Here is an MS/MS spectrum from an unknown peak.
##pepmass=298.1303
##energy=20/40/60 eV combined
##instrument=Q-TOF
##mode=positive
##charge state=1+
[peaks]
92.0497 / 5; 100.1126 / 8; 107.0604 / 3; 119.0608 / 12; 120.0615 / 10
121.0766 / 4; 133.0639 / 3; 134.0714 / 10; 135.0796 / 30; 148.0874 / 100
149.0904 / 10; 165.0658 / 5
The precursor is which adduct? [M+H]+. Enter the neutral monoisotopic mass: 297.1226. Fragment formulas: 165.0658 C8H9N2O2+; 148.0874 C8H10N3+; 134.0714 C7H8N3+; 121.0766 C7H9N2+; 119.0608 C7H7N2+; 107.0604 C6H7N2+; 92.0497 C6H6N+. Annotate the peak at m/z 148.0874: C8H10N3+. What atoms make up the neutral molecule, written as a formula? C15H15N5O2. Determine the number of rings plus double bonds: 11. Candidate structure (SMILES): n1cncc2c1CN(Cc1nnc(-c3occc3C)o1)CC2.
